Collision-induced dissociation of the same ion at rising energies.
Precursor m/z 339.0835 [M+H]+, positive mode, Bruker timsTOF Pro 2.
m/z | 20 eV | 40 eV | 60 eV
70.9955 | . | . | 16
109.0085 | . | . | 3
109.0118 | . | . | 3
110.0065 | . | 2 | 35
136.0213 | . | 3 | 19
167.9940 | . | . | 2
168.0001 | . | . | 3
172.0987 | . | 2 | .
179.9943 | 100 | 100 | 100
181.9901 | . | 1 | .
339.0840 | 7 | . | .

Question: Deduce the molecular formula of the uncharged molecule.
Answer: C15H18N2O3S2
Question: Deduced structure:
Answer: COC(=O)C1CN(Cc2cnc(-c3cccs3)s2)CC(C)O1
